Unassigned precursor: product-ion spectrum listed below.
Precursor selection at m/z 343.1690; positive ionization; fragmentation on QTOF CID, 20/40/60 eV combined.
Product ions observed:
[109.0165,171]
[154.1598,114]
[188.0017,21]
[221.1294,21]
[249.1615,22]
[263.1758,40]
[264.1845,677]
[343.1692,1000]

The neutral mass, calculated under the [M+H]+ assumption, is 343.1690 - 1.0073 = 342.1617 Da.
53 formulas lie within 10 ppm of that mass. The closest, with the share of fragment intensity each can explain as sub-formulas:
C15H24FN4O2P -1.1 ppm, 98%
C16H26N2O4S +1.2 ppm, 100%
C11H27ClN6O2S +3.7 ppm, 98%
C10H27N6O3PS +4.2 ppm, 98%
Taking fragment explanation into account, C16H26N2O4S ranks highest (+1.2 ppm; RDBE 5).
Annotated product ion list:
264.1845 C15H24N2O2+, loss of CH3O2S
263.1758 C15H23N2O2+, loss of CH4O2S
154.1598 C10H20N+, loss of C6H7NO4S
109.0165 C5H3NO2+, loss of C11H24NO2S
Explained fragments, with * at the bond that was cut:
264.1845 *Cc1nc(C(=O)N2CCC(CCC(C)C)CC2)co1
263.1758 *Cc1nc(C(=O)N2CCC(CCC(C)C)CC2)co1
154.1598 *N1CCC(CCC(C)C)CC1
109.0165 *Cc1nc(C(*)=O)co1
These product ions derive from CC(C)CCC1CCN(C(=O)c2coc(CS(C)(=O)=O)n2)CC1, molecular formula C16H26N2O4S.
